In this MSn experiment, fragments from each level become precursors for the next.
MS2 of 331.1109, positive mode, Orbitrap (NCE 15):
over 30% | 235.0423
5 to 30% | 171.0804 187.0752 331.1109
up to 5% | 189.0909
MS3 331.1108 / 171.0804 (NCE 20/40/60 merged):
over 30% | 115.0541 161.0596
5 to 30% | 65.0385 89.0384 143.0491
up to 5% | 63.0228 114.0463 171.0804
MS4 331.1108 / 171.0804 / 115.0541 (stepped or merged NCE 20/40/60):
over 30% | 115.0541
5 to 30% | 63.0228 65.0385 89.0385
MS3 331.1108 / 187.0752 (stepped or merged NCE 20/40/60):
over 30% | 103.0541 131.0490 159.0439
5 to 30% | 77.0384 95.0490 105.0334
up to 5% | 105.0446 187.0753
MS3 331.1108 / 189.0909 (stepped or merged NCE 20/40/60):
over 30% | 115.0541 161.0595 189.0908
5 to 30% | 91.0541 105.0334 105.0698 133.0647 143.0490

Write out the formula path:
C17H19N2O3S+, minus C5H8N2O2S gives C12H11O+, minus C3H4O gives C9H7+
{"adduct": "[M+H]+", "formula": "C17H18N2O3S", "smiles": "c12ccccc1c(OCC)ccc2S(=O)(=O)n1ccnc1CC"}
